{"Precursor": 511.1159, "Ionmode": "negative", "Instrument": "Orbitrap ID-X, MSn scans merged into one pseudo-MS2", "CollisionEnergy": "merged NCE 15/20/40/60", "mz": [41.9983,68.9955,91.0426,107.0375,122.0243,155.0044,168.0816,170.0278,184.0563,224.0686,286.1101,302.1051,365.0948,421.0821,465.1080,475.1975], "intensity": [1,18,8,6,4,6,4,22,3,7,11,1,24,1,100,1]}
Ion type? [M+HCOO]-
neutral_monoisotopic_mass: 466.1174
Which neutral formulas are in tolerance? C21H24Cl2N4O4 (+0.5 ppm), C22H21F3N2O4S (+0.6 ppm), C17H31Cl2F2N2O2PS (-2.6 ppm); 195 CHNOPSFCl formulas within 5 ppm
Q: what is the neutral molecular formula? C22H21F3N2O4S
Formula, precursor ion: C23H22F3N2O6S-
Which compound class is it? Benzene and substituted derivatives / Anilides
Inferred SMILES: FC(F)(F)c1ccccc1-c1c(C)c(C(=O)Nc2ccc(S(C)(=O)=O)cc2)cn1CCO
What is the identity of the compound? Esaxerenone
